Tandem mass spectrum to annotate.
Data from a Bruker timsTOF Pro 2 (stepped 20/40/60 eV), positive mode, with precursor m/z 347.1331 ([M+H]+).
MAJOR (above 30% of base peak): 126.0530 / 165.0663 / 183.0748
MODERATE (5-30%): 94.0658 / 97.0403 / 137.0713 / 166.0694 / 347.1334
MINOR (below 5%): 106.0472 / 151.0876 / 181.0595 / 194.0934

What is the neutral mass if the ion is [M+H]+? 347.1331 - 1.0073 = 346.1258 Da.
Searched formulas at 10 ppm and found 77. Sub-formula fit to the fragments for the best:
C14H17F3N4O3 +1.6 ppm, 100%
C12H14N10O3 +2.3 ppm, 100%
C10H19N8O4P -2.5 ppm, 100%
C11H19ClN8O3 -3.0 ppm, 100%
Coverage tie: C14H17F3N4O3 and C12H14N10O3. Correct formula C14H17F3N4O3, mass error +1.6 ppm, RDBE 7.
Main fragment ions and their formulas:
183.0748 C6H10F3N2O+, loss of C8H8N2O2
181.0595 C6H8F3N2O+, loss of C8H10N2O2
165.0663 C8H9N2O2+, loss of C6H9F3N2O
137.0713 C7H9N2O+, loss of C7H9F3N2O2
126.0530 C4H7F3N+, loss of C10H11N3O3
106.0472 C4H6F2N+, loss of C10H12FN3O3
Final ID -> Cc1noc(C2CC2)c1NC(=O)N1CC(=O)N(CCC(F)(F)F)C1 | C14H17F3N4O3
